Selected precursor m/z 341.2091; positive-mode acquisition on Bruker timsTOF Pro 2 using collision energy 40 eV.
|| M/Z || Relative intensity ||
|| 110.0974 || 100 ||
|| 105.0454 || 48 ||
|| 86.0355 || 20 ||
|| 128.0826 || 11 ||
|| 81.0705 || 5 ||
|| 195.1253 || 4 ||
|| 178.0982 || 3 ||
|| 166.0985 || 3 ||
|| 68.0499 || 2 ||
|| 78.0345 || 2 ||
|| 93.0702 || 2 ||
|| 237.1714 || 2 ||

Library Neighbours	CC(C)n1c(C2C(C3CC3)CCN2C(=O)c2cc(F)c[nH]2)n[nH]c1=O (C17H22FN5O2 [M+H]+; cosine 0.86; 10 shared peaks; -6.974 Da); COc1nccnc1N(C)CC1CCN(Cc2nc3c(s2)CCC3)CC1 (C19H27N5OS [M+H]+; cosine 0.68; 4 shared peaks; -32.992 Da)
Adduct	[M+H]+
Formula	C18H24N6O
Smiles	CC(C)n1c(C2C(C3CC3)CCN2Cc2cc(C#N)c[nH]2)n[nH]c1=O
